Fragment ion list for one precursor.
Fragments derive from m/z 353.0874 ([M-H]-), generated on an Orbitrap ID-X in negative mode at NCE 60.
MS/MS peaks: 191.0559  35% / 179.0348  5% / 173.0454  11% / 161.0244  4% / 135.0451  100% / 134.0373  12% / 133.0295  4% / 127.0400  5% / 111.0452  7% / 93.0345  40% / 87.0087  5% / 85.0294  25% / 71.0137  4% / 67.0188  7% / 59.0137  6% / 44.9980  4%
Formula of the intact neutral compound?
C16H18O9
Deduced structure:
O=C(C=Cc1ccc(O)c(O)c1)OC1C(O)CC(O)(C(=O)O)CC1O
